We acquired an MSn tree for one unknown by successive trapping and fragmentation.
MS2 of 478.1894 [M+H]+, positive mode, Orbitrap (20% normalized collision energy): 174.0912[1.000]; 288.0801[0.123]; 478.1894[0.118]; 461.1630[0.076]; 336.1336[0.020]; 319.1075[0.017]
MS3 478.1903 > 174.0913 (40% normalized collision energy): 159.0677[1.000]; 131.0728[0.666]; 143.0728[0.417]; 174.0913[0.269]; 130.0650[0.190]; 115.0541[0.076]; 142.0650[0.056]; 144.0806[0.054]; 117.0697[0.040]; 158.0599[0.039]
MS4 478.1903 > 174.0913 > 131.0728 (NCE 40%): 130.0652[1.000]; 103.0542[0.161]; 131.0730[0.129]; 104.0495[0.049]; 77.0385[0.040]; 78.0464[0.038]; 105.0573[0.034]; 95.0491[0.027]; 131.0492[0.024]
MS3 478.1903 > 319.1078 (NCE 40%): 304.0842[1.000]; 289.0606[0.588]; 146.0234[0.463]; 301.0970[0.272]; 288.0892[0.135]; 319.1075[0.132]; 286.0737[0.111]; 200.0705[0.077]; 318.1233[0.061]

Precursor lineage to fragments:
C25H28N5O3S+ -(C14H16N4O2S)-> C11H12NO+ -(C2H3O)-> C9H9N+
C25H28N5O3S+ -(C6H13N3S)-> C19H15N2O3+
FORMULA: C25H27N5O3S
SMILES: COc1ccc2[nH]cc(CCNC(=O)c3cccc(NC(=O)c4nnc(CC(C)C)s4)c3)c2c1
NAME: N-(3-{[2-(5-METHOXY-1H-INDOL-3-YL)ETHYL]CARBAMOYL}PHENYL)-5-(2-METHYLPROPYL)-1,3,4-THIADIAZOLE-2-CARBOXAMIDE
